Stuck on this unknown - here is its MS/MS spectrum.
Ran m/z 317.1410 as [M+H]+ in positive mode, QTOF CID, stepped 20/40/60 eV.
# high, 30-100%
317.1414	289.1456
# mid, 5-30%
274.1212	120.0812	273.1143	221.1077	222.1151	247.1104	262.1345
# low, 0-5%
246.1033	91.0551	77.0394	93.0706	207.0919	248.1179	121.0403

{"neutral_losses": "CO (carbon monoxide) to 289.1456", "formula": "C19H16N4O", "groups": "benzene ring, imidazole", "smiles": "Cc1cc2nc(-c3ccc(Oc4cnccn4)cc3)[nH]c2cc1C"}
